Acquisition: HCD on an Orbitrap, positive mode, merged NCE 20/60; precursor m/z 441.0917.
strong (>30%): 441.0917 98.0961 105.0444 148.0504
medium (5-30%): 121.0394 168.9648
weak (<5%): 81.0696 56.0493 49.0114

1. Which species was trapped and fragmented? [M+H]+
2. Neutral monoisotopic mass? 440.0848
3. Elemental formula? C21H21BrN4O2
4. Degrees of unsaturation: 13
5. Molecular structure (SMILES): O=C(Cc1ccccc1Br)NC1(c2nc(-c3ccncc3)no2)CCCCC1
